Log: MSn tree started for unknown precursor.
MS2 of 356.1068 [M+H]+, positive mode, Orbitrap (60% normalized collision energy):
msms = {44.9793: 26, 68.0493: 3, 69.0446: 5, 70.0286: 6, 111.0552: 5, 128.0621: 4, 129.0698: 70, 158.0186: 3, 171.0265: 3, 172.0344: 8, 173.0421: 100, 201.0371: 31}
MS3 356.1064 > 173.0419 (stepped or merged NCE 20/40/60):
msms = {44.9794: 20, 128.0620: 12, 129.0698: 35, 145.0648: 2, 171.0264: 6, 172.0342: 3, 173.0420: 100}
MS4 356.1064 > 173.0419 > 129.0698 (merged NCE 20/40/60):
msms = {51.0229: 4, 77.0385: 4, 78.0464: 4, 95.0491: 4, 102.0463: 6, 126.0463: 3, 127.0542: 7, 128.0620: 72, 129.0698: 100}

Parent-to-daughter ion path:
C18H18N3O3S+ -(C7H9N3O3)-> C11H9S+ -(CS)-> C10H9+
1. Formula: C18H17N3O3S
2. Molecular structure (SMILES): Cc1ccc(-c2ccsc2C(=O)N2CCN3C(=O)NC(=O)C3C2)cc1
